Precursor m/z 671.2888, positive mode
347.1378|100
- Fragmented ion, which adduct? [2M+Na]+
- Formula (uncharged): C16H21FN2O4
- Instrument: Bruker timsTOF Pro 2
- Which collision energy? 20 eV
- Collision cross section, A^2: 241.3
